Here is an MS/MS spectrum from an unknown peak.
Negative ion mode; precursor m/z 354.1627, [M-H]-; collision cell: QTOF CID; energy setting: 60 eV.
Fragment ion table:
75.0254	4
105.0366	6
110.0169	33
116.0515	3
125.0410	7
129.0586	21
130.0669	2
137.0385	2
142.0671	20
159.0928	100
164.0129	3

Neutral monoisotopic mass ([M-H]-): 354.1627 + 1.0073 = 355.1700 Da
47 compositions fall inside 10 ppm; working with C20H22FN3O2 (+1.0 ppm; RDBE 11).
Fragments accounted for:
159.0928 C10H11N2-, loss of C10H10FNO2
129.0586 C9H7N-, loss of C11H14FN2O2
125.0410 C7H6FO-, loss of C13H15N3O
Fragments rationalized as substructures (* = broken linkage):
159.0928 *NCCc1c[nH]c2ccccc12
129.0586 *Cc1c[nH]c2ccccc12
125.0410 *c1ccc(OC)c(F)c1
Here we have 1-[1-(3-fluoro-4-methoxyphenyl)ethyl]-3-[2-(1H-indol-3-yl)ethyl]urea, C20H22FN3O2, whose SMILES is COc1ccc(C(C)NC(=O)NCCc2c[nH]c3ccccc23)cc1F.
